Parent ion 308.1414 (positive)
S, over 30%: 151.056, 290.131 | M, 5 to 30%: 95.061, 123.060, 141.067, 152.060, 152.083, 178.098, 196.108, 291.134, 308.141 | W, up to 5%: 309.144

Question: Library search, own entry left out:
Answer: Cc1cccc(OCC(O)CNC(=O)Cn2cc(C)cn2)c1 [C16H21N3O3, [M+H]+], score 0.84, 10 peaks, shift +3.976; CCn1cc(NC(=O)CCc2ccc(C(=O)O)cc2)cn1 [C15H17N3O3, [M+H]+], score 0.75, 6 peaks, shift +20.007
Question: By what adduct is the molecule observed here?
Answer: [M+H]+
Question: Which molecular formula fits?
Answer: C15H18FN3O3
Question: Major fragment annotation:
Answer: 290.131 C15H17FN3O2+; 196.108 C9H14N3O2+; 178.098 C9H12N3O+; 151.056 C9H8FO+; 95.061 C5H7N2+
Question: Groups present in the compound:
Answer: amide, alcohol, benzene ring, pyrazole, aryl fluoride
Question: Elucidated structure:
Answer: Cc1cnn(CC(=O)NCC(O)COc2ccc(F)cc2)c1
Question: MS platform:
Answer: Bruker timsTOF Pro 2
Question: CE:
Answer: 20 eV
Question: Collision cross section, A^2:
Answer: 169.7
